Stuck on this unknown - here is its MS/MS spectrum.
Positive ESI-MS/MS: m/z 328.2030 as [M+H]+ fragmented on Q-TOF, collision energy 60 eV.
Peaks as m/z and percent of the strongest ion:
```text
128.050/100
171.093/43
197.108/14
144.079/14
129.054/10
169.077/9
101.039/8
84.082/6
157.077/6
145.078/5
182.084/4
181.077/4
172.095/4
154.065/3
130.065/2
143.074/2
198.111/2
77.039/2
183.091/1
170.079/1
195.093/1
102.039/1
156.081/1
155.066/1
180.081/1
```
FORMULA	C19H25N3O2
NAME	ethyl 2-[4-(quinolin-2-yl)piperazin-1-yl]butanoate
SMILES	C(C)OC(=O)C(CC)N1CCN(c2ccc3ccccc3n2)CC1
